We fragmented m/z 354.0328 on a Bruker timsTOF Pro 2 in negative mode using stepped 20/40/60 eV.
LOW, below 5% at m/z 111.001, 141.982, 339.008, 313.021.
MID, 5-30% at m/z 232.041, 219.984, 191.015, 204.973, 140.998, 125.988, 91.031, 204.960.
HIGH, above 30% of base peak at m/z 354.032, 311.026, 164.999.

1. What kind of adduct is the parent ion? [M-H]-
2. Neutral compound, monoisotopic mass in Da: 355.0394
3. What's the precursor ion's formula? C14H13ClN3O4S-
4. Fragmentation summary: 311.026 C13H12ClN2O3S-, 219.984 C7H7ClNO3S-, 204.973 C7H6ClO3S-, 111.001 C6H4Cl-
5. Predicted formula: C14H14ClN3O4S
6. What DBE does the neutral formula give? 9
7. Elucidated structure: COc1ccc(S(=O)(=O)Nc2cccc(NC(N)=O)c2)cc1Cl
